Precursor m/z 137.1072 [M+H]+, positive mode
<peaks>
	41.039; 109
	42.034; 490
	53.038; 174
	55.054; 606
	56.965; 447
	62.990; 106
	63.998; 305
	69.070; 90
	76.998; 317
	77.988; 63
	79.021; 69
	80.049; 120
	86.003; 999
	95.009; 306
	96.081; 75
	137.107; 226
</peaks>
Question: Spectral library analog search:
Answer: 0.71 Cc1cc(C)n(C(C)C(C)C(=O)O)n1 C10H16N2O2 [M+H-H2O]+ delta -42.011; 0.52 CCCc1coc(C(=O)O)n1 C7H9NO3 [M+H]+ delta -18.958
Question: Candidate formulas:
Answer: C8H12N2 (-0.9 ppm)
Question: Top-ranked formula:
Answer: C8H12N2
Question: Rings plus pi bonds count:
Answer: 4
Question: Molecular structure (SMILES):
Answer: Cc1nc(C)c(C)nc1C
Question: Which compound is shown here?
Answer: 2,3,5,6-Tetramethylpyrazine
Question: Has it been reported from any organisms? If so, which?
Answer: Ephedra sinica, Ligusticum striatum, Ligusticum sinense
Question: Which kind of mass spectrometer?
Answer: Orbitrap ID-X
Question: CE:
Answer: NCE 60%
